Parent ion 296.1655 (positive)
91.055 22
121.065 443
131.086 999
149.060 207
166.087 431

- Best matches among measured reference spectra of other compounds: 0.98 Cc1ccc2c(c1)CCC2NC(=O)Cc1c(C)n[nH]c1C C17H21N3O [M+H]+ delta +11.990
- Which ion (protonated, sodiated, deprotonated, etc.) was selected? [M+H]+
- What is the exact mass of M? 295.1572
- Candidate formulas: C16H22FNO3 (-0.5 ppm), C19H21NO2 (+3.4 ppm), C11H26ClN5S (-5.2 ppm), C11H25N3O4S (+5.6 ppm); 17 CHNOPSFCl formulas within 10 ppm
- What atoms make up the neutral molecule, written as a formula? C19H21NO2
- Annotated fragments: 166.087 C9H12NO2+, 149.060 C9H9O2+, 131.086 C10H11+, 121.065 C8H9O+
- What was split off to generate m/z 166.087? C10H10
- Top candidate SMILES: c1ccc2c(c1)C(NC(=O)Cc1cccc(OC)c1)CCC2
- What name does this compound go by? 2-(3-methoxyphenyl)-N-(1,2,3,4-tetrahydronaphthalen-1-yl)acetamide
- Instrument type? Bruker timsTOF Pro 2
- Which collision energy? 20 eV
